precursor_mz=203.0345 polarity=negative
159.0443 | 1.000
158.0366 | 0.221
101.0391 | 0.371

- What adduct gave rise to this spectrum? [M-H]-
- From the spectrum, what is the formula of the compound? C11H8O4
- Ring/double-bond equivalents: 8
- What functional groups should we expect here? carboxylic acid, benzene ring
- Best-matching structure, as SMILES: Cc1c(C(=O)O)oc2ccccc2c1=O
- Identity: 3-methyl-4-oxo-4H-chromene-2-carboxylic acid
- Instrument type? Orbitrap ID-X
- Which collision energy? NCE 60%
